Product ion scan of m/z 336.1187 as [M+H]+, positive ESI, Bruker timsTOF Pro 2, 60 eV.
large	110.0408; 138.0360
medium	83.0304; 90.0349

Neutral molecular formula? C16H18FN3O2S. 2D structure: C(=O)(CC(C)C)Nc1ccc(C(=O)Nc2ncc(C)s2)cc1F.
